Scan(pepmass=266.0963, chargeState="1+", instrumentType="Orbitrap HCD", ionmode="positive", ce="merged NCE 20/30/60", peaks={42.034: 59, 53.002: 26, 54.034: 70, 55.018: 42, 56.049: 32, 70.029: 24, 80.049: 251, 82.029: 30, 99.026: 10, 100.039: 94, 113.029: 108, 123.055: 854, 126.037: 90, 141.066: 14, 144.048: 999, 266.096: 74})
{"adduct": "[M]+", "precursor_ion": "C12H16N3O2S+", "fragments": "144.048 C6H10NOS+; 126.037 C6H8NS+; 123.055 C6H7N2O+; 113.029 C5H7NS+", "formula": "C12H16N3O2S+", "class": "Organoheterocyclic compounds > Diazines > Pyrimidines and pyrimidine derivatives", "groups": "alcohol, thiazole, pyrimidine", "smiles": "Cc1ncc(C[n+]2csc(CCO)c2C)c(=O)[nH]1", "name": "Oxythiamine"}
